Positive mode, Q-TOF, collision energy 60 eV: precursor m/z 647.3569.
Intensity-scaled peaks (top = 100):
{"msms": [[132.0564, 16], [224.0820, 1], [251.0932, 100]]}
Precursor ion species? [2M+H]+. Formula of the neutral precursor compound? C18H21N5O. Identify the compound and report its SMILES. c1(NCc2cnc3ccnn3c2)ccc(C(=O)N(CC)CC)cc1.
